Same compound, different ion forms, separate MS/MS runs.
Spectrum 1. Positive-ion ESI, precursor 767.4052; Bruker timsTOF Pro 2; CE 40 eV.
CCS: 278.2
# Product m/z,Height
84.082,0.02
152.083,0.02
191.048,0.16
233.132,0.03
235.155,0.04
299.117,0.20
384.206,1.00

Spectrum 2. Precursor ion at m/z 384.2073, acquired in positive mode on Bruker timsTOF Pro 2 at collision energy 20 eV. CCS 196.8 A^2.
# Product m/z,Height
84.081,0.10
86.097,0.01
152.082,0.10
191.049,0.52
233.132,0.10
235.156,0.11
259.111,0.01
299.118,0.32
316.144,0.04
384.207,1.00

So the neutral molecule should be 383.1990 from 767.4052 as [2M+H]+, 383.2000 from 384.2073 as [M+H]+.
Candidate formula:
C17H29N5O3S
Write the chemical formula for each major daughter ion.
from the [2M+H]+ precursor, 384.206 C17H30N5O3S+, 299.117 C12H19N4O3S+, 191.048 C6H11N2O3S+
Structure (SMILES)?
CCCn1cc(NC(=O)N2CCCC(S(=O)(=O)NC3CCCC3)C2)cn1
